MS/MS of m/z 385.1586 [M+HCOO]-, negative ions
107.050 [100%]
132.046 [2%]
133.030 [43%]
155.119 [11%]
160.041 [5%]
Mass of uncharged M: 340.1598
Proposed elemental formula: C17H22F2N2O3
Which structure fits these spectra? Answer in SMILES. O=C(Cc1ccccc1OC(F)F)NCCNC(=O)C1CCCC1
Instrument: Bruker timsTOF Pro 2
Collision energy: 60 eV
Collision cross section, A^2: 188.1
